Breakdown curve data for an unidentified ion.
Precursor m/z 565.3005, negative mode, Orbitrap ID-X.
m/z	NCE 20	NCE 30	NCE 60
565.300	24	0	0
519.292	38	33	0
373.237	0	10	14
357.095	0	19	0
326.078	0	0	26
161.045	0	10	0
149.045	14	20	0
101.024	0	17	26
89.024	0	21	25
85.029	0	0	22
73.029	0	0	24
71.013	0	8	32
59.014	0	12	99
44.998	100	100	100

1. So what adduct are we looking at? [M+HCOO]-
2. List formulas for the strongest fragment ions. 373.237 C23H33O4-, 149.045 C5H9O5-, 101.024 C4H5O3-, 89.024 C3H5O3-, 85.029 C4H5O2-, 73.029 C3H5O2-, 71.013 C3H3O2-, 59.014 C2H3O2-
3. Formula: C29H44O8
4. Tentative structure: CC1OC(OC2CCC3(C)C(CCC4C3CCC3(C)C(C5=CC(=O)OC5)CCC43O)C2)C(O)C(O)C1O
5. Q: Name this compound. Evomonoside
